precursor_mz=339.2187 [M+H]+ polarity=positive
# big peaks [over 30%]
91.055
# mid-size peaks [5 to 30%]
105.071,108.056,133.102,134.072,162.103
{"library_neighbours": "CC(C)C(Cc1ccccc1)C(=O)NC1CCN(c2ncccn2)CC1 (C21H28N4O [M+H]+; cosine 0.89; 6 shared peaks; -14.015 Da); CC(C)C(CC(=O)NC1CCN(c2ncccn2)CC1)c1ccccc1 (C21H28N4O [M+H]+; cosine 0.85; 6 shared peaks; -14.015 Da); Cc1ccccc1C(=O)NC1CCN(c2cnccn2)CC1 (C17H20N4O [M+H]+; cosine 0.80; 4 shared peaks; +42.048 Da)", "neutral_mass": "338.2107", "formula": "C20H26N4O", "fragments": "162.103 C9H12N3+; 134.072 C7H8N3+; 133.102 C10H13+; 108.056 C5H6N3+; 91.055 C7H7+", "diagnostic_ions": "91.055 = benzyl/tropylium", "smiles": "CC(C)(Cc1ccccc1)C(=O)NC1CCN(c2ncccn2)CC1", "instrument": "Bruker timsTOF Pro 2", "collision_energy": "40 eV", "ccs": "175.8"}
